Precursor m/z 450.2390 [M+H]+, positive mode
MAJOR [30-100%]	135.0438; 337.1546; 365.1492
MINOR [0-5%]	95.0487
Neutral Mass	449.2315
Formula	C26H31N3O4
Fragments	365.1492 C21H21N2O4+, 337.1546 C20H21N2O3+, 135.0438 C8H7O2+
Neutral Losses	C5H11N (piperidine) to 365.1492
Smiles	CCC(=O)Nc1ccc2c(c1)CN(C(=O)c1ccccc1OC)C(C(=O)N1CCCCC1)C2
Name	N-[2-(2-METHOXYBENZOYL)-3-(PIPERIDINE-1-CARBONYL)-1,2,3,4-TETRAHYDROISOQUINOLIN-7-YL]PROPANAMIDE
Instrument	Orbitrap ID-X
Collision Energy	merged NCE 15/20/60
